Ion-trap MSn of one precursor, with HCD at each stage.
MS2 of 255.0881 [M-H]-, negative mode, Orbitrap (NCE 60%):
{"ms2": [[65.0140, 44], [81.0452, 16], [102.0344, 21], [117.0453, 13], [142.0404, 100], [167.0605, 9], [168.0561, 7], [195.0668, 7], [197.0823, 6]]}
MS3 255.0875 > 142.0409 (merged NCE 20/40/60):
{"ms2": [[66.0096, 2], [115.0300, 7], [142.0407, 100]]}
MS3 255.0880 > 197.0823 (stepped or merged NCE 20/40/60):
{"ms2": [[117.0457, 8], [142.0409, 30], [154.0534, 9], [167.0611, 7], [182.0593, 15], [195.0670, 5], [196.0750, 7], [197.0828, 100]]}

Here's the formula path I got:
C13H11N4O2- -(C2H2O2)-> C11H9N4-
Formula: C13H12N4O2
Smiles: Cn1ccc(-c2nc3ccccc3n2CC(=O)O)n1
